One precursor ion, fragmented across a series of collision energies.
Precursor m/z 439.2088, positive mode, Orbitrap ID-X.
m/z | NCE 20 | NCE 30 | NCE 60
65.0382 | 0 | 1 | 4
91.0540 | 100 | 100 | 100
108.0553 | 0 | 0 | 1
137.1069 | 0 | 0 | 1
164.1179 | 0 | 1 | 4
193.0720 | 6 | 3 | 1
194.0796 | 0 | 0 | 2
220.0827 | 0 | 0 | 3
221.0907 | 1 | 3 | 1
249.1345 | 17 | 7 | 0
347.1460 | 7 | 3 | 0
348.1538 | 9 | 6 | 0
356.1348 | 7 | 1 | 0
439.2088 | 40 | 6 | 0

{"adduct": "[M+H]+", "fragments": "91.0540 C7H7+", "formula": "C22H26N6O4", "smiles": "Cn1c(=O)c2c(nc3n2CC(C(C)(C)C)=NN3CC(=O)OCc2ccccc2)n(C)c1=O"}
